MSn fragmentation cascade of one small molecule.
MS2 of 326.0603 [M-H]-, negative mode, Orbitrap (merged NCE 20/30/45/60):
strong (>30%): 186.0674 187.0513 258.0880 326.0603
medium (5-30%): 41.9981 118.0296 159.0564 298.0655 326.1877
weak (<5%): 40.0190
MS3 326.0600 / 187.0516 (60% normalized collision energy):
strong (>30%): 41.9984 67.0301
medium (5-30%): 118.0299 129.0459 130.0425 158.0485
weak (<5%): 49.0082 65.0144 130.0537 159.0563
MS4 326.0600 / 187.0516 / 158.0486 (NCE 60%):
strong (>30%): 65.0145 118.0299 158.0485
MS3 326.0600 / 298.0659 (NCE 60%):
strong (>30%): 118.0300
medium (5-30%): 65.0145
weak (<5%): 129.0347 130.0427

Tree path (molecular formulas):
C16H12N3O3S-, minus C6H5NOS gives C10H7N2O2-, minus CHO gives C9H6N2O-
C16H12N3O3S-, minus CO gives C15H12N3O2S-
Q: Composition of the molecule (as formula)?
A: C16H13N3O3S
Q: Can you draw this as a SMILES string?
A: O=C(NCc1ccsc1)c1cc(-c2ccc3c(c2)OCO3)n[nH]1
